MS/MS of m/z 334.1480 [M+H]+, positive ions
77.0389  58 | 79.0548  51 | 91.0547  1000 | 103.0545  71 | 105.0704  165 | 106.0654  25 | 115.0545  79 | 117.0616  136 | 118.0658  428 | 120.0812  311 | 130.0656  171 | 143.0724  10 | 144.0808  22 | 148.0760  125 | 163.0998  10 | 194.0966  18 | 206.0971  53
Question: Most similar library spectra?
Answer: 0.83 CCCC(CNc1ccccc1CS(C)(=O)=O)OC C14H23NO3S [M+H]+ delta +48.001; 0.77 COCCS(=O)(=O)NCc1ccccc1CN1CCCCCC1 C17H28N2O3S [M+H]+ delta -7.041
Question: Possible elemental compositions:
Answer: C18H21ClFN3 (-0.2 ppm), C18H23NO3S (+2.6 ppm), C17H26Cl2FN (-5.7 ppm), C10H20ClN9O2 (-6.4 ppm), C13H21F2N5OS (-8.3 ppm); 46 CHNOPSFCl formulas within 10 ppm
Question: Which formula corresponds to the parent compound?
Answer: C18H23NO3S
Question: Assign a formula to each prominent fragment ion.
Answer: 130.0656 C9H8N+; 120.0812 C8H10N+; 118.0658 C8H8N+; 105.0704 C8H9+; 91.0547 C7H7+
Question: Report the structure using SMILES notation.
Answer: c1cccc(NCC(Cc2ccccc2)OC)c1CS(C)(=O)=O
Question: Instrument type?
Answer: Bruker timsTOF Pro 2
Question: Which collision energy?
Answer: 60 eV
Question: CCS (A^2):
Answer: 170.9
